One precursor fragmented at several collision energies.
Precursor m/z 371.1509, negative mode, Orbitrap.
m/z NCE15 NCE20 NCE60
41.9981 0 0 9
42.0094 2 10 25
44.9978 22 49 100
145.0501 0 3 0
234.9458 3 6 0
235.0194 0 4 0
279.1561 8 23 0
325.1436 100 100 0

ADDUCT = [M+HCOO]-
FORMULA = C13H22N6O2S
SMILES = [N-]=[N+]=NCCCNC(=O)CCCCC1SCC2NC(=O)NC21
NAME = N-(3-Azidopropyl)biotinamide
